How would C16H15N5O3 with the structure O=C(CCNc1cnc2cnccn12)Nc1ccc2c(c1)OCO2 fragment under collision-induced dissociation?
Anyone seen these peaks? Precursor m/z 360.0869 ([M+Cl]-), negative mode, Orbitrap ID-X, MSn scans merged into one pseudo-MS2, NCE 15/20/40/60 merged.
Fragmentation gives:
41.003 64 C2HO-
65.999 9 C3NO-
66.035 3
67.019 3
69.035 3
90.035 3 C6H4N-
93.035 5 C6H5O-
93.045 10
94.030 2 C5H4NO-
95.014 14
106.030 4 C6H4NO-
107.038 8
108.046 19 C6H6NO-
134.025 11 C7H4NO2-
136.040 100 C7H6NO2-
178.051 14 C9H8NO3-
194.093 4
324.110 88 C16H14N5O3-
360.087 29
